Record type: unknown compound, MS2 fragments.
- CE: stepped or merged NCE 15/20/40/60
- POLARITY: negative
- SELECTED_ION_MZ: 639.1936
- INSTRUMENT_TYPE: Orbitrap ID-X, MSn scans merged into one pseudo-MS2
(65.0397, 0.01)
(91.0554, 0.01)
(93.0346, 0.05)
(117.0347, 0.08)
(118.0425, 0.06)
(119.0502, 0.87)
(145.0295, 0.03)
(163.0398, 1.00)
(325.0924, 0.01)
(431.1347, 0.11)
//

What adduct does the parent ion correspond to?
[M+HCOO]-
Neutral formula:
C28H34O14
Any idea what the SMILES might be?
O=C(C=Cc1ccc(OC2OC(CO)C(O)C(O)C2O)cc1)OCc1ccc(OC2OC(CO)C(O)C(O)C2O)cc1
Putative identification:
Shancigusin I
